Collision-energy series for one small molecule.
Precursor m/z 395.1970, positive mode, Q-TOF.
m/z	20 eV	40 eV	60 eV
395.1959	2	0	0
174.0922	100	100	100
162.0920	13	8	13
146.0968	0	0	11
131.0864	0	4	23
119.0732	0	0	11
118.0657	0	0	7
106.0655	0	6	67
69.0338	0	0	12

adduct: [M+H]+
fragments: 174.0922 C11H12NO+; 162.0920 C10H12NO+; 146.0968 C10H12N+; 131.0864 C10H11+; 119.0732 C8H9N+; 106.0655 C7H8N+; 69.0338 C4H5O+
formula: C23H26N2O4
smiles: C1(=O)CCCN1c1ccc(CNC(=O)COc2cccc3c2OC(C)(C)C3)cc1
